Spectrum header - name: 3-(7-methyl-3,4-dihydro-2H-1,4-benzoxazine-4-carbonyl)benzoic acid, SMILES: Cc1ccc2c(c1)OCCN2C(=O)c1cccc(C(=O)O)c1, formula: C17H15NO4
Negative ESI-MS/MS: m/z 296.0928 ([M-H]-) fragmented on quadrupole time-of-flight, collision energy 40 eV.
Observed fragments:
| m/z | rel. int. | ion |
|---|---|---|
| 119.051 | 19 | C8H7O- |
| 146.060 | 4 |  |
| 148.076 | 100 | C9H10NO- |
| 183.010 | 10 |  |
| 196.077 | 21 | C13H10NO- |
| 224.072 | 4 | C14H10NO2- |
CCS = 267.2
